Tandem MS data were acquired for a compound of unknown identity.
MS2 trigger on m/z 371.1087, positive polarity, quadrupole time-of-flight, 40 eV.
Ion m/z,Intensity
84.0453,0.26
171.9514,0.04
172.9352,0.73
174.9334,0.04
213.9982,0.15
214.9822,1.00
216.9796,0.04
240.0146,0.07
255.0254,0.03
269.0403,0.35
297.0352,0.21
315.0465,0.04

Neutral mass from [M+H]+: 371.1087 - 1.0073 = 370.1014 Da.
Elemental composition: C15H23BrN4O2, +2.7 ppm, RDBE 6.
My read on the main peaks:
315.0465 C11H16BrN4O2+, loss of butene (C4H8)
297.0352 C11H14BrN4O+, loss of C4H10O
269.0403 C10H14BrN4+, loss of C5H10O2
240.0146 C9H11BrN3+, loss of C6H13NO2
214.9822 C7H8BrN2O+, loss of C8H16N2O
213.9982 C7H9BrN3+, loss of C8H15NO2
172.9352 C4H2BrN2O+, loss of C11H22N2O
171.9514 C4H3BrN3+, loss of C11H21NO2
84.0453 C4H6NO+, loss of C11H18BrN3O
Substructures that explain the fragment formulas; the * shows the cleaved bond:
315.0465 *N1CCC(NC(=O)c2nn(C(C)C)cc2Br)C1=O
214.9822 *C(=O)c1nn(C(C)C)cc1Br
172.9352 *C(=O)c1nn(*)cc1Br
84.0453 *C1CCN(*)C1=O
The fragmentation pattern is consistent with CC(C)(C)N1CCC(NC(=O)c2nn(C(C)C)cc2Br)C1=O, formula C15H23BrN4O2.
Closely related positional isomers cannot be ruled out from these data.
